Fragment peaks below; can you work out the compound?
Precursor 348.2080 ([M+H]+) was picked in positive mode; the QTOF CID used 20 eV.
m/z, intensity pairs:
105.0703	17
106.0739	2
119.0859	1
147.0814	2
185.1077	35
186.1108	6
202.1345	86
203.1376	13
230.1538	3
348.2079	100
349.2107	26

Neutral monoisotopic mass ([M+H]+): 348.2080 - 1.0073 = 347.2007 Da
Taking C22H25N3O from the 26 candidates at 10 ppm (+2.8 ppm error, RDBE 12).
Diagnostic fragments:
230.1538 C15H20NO+, loss of C7H6N2
202.1345 C12H16N3+, loss of C10H10O
185.1077 C12H13N2+, loss of C10H13NO
105.0703 C8H9+, loss of C14H17N3O
Substructures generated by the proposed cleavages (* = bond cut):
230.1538 *CCC(CC*)NC(=O)CC(C)c1ccccc1
202.1345 *NC1CCN(c2ccccc2C#N)CC1
185.1077 *C1CCN(c2ccccc2C#N)CC1
105.0703 *C(C)c1ccccc1
It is N-[1-(2-cyanophenyl)piperidin-4-yl]-3-phenylbutanamide, C22H25N3O; SMILES string CC(CC(=O)NC1CCN(c2ccccc2C#N)CC1)c1ccccc1.
Configuration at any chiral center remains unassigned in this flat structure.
